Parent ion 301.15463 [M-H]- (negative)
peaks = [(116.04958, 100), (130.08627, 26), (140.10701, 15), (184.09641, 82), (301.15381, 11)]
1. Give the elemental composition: C17H22N2O3
2. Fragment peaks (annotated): 184.09641 C9H14NO3-, 140.10701 C8H14NO-, 130.08627 C6H12NO2-, 116.04958 C8H6N-
3. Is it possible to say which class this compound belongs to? Organic acids and derivatives > Carboxylic acids and derivatives > Amino acids, peptides, and analogues
4. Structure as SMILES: C(=O)(CCn1ccc2ccccc21)NC(CC(C)C)C(=O)O
5. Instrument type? Orbitrap ID-X
6. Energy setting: NCE 20/30/60 merged
